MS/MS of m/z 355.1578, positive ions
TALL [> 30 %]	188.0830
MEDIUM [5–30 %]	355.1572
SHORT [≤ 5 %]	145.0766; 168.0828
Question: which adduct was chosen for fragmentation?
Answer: [M+H]+
Question: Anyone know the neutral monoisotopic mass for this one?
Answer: 354.1492
Question: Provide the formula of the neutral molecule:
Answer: C19H19FN4O2
Question: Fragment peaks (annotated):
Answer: 145.0766 C9H9N2+
Question: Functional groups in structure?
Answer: urea; benzene ring; imidazole; aryl fluoride
Question: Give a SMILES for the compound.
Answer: N1(C(=O)NCc2nc3c(C)cccc3[nH]2)CCOc2cc(F)ccc2C1
Question: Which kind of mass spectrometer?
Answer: Bruker timsTOF Pro 2
Question: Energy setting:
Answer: 20 eV
